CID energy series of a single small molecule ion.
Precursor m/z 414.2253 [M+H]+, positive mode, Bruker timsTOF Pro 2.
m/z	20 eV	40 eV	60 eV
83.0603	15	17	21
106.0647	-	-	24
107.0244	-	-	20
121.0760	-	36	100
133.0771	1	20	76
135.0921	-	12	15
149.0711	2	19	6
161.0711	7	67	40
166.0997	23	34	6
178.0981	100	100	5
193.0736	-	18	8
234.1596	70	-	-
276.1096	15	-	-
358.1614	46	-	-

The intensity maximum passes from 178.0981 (C9H12N3O+) at low energy to 121.0760 (C7H9N2+) at high energy.
Question: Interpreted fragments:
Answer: 358.1614 C16H20N7O3+; 276.1096 C12H14N5O3+; 234.1596 C13H20N3O+; 193.0736 C8H9N4O2+; 178.0981 C9H12N3O+; 166.0997 C8H12N3O+; 161.0711 C9H9N2O+; 149.0711 C8H9N2O+
Question: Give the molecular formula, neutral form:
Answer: C20H27N7O3
Question: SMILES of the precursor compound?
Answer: Cn1cc(C2C(CNc3c(C#N)c(=O)n(C)c(=O)n3C)CC(=O)N2C(C)(C)C)cn1
